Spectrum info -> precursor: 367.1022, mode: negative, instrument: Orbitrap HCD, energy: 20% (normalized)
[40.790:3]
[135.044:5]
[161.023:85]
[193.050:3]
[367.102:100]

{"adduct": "[M-H]-", "neutral_mass": "368.1107", "candidate_formulas": "C22H16N4S (-0.2 ppm), C14H26ClN2O3PS (+1.2 ppm), C17H19F2N2O3P (-1.8 ppm), C17H20O9 (-3.4 ppm); 66 CHNOPSFCl formulas within 5 ppm", "formula": "C17H20O9", "fragments": "193.050 C10H9O4-, 161.023 C9H5O3-, 135.044 C8H7O2-", "rdbe": "8", "class": "Alcohols and polyols", "smiles": "COC(=O)C1(O)CC(O)C(O)C(OC(=O)C=Cc2ccc(O)c(O)c2)C1", "reported_from": "Sinoadina racemosa, Chimarrhis turbinata, Centaurea bracteata and 15 more"}
